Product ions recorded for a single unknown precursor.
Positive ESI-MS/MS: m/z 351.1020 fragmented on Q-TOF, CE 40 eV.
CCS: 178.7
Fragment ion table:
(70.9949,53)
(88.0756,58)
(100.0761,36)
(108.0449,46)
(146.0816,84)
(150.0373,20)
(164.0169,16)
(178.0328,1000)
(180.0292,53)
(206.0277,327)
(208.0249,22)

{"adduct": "[M+H]+", "neutral_mass": "350.0936", "diagnostic_ions": "100.0761 = methylene-morpholinium", "formula": "C16H18N2O5S", "rdbe": "9", "smiles": "C(OC(=O)Cc1csc(-c2ccc(C)o2)n1)C(=O)N1CCOCC1", "name": "2-(morpholin-4-yl)-2-oxoethyl 2-[2-(5-methylfuran-2-yl)-1,3-thiazol-4-yl]acetate"}
